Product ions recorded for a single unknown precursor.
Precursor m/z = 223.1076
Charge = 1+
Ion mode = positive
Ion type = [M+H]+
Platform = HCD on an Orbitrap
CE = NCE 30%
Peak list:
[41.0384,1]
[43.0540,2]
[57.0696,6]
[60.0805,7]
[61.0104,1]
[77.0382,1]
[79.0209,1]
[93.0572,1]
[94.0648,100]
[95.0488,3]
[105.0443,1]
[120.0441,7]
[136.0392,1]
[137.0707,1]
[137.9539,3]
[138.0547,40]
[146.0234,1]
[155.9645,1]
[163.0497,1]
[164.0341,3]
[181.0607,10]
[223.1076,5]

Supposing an [M+H]+ ion, M works out to 223.1076 - 1.0073 = 222.1003 Da.
Formula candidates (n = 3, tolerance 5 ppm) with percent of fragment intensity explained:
C9H16F2N2S +0.4 ppm, 68%
C11H14N2O3 -0.5 ppm, 97%
C6H15ClN6O +3.3 ppm, 8%
C11H14N2O3 explains m/z 138.0547 as C7H8NO2+, a fragment for which C9H16F2N2S has no subformula.
Consensus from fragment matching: C11H14N2O3 (-0.5 ppm error, RDBE 6).
Diagnostic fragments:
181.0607 C8H9N2O3+, loss of propene (C3H6)
138.0547 C7H8NO2+, loss of C4H7NO
120.0441 C7H6NO+, loss of C4H9NO2
94.0648 C6H8N+, loss of C5H7NO3
60.0805 C3H10N+, loss of C8H5NO3
Each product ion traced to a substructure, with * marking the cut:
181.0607 *NC(=O)Nc1ccc(C(=O)O)cc1
138.0547 *Nc1ccc(C(=O)O)cc1
94.0648 *Nc1ccc(*)cc1
60.0805 *NC(C)C
Compound: CC(C)NC(=O)Nc1ccc(C(=O)O)cc1; Formula: C11H14N2O3
